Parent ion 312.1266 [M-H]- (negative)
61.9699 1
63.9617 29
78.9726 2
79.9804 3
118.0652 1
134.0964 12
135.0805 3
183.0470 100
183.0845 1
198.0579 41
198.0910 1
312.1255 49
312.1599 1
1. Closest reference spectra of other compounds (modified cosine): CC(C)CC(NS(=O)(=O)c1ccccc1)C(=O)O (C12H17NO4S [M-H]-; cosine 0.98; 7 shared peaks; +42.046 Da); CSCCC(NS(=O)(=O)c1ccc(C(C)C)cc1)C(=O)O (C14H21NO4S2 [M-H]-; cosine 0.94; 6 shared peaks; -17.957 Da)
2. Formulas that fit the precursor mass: C16H16FN5O (0.0 ppm), C12H21F2NO6 (+0.6 ppm), C16H24FNS2 (+1.5 ppm), C15H23NO4S (-2.9 ppm), C13H22F3NO2S (+4.9 ppm); 16 CHNOPSFCl formulas within 5 ppm
3. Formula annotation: C15H23NO4S
4. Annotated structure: CCCCC(NS(=O)(=O)c1ccc(C(C)C)cc1)C(=O)O
5. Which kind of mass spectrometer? Orbitrap ID-X
6. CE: NCE 20/30/60 merged
